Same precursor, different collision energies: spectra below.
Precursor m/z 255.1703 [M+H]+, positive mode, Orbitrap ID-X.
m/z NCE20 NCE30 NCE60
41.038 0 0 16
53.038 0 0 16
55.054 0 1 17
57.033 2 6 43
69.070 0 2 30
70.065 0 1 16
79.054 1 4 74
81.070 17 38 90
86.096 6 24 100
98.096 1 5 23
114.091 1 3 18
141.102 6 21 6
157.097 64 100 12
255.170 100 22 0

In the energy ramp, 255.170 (C13H23N2O3+) starts as the base peak and 86.096 (C5H12N+) ends as it.
Give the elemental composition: C13H22N2O3
Structural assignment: CCC1(CC)NC(=O)N(CC2CCCOC2)C1=O
